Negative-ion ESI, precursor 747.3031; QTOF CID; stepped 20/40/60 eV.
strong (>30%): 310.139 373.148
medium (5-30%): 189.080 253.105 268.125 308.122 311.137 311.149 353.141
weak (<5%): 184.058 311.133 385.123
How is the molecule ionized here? [2M-H]-. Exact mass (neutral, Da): 374.1554. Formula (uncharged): C19H20F2N4O2. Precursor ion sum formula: C38H39F4N8O4-. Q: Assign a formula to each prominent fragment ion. 373.148 C19H19F2N4O2-; 268.125 C16H15FN3-; 184.058 C9H8F2NO-. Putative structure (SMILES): CC(=O)N(C)c1ccc(NC(=O)NC2(c3c(F)cccc3F)CCC2)cn1.
